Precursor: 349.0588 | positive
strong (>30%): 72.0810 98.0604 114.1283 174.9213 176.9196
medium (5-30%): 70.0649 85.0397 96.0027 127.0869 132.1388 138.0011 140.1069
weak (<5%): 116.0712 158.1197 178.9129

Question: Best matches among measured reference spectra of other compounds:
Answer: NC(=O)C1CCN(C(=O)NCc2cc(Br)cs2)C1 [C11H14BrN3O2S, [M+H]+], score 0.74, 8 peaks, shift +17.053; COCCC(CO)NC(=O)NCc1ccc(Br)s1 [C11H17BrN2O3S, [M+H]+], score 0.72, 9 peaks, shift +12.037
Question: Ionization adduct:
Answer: [M+H]+
Question: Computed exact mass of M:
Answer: 348.0507
Question: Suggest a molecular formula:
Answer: C13H21BrN2O2S
Question: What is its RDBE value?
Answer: 4
Question: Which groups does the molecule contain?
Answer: alcohol; urea; thiophene; aryl bromide
Question: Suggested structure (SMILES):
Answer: CC(C)N(CC(C)(C)O)C(=O)NCc1ccc(Br)s1
Question: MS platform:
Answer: Bruker timsTOF Pro 2
Question: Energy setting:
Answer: 40 eV
Question: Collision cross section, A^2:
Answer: 174.3
